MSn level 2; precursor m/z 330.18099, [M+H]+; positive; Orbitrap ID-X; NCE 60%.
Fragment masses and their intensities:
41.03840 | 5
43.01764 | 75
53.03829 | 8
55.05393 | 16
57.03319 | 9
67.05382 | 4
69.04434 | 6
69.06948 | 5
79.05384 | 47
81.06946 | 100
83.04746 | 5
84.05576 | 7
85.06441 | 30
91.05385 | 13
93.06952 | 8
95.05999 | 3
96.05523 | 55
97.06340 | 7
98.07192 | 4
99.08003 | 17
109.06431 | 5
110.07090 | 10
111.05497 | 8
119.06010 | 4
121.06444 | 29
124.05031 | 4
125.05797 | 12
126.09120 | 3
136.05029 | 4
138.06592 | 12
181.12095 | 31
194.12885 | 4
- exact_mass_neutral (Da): 329.1739
- Can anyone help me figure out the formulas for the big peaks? 181.12095 C9H15N3O+, 121.06444 C8H9O+, 99.08003 C6H11O+, 96.05523 C4H6N3+, 85.06441 C5H9O+, 81.06946 C6H9+, 79.05384 C6H7+, 43.01764 C2H3O+
- Assign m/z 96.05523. C4H6N3+
- Product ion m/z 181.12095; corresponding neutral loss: C9H9O2
- Neutral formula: C18H23N3O3
- From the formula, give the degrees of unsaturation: 9
- What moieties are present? amide; benzene ring; pyrazole
- Resolved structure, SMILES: Cc1ccccc1OCC(=O)Nc1cnn(CC2CCCCO2)c1
